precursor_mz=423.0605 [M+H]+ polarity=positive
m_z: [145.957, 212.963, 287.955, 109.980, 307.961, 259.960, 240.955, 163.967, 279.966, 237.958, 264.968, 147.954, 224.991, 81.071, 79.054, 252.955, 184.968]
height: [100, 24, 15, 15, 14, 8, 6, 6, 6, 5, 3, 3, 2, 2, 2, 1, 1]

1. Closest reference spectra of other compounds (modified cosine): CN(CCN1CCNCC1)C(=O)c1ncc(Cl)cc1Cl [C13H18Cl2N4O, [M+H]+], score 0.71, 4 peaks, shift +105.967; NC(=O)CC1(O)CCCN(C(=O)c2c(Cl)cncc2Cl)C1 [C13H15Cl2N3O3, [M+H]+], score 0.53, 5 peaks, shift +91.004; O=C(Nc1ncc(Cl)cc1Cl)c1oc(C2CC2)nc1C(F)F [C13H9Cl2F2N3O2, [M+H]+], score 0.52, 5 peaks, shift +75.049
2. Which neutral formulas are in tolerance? C16H15Cl2F3N4O2 (+1.9 ppm), C15H19ClN2O8S (-4.4 ppm), C21H20Cl2O3S (+5.2 ppm), C29H11O2P (+8.4 ppm); 316 CHNOPSFCl formulas within 10 ppm
3. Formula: C16H15Cl2F3N4O2
4. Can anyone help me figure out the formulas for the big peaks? 307.961 C10H3Cl2F3N3O+; 279.966 C9H3Cl2F3N3+
5. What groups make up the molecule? amide, alcohol, pyridine, pyrazole, trifluoromethyl, aryl chloride
6. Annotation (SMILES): CC=CCC(CO)NC(=O)c1cnn(-c2ncc(Cl)cc2Cl)c1C(F)(F)F
7. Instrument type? Bruker timsTOF Pro 2
8. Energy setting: 60 eV
9. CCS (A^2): 190.1
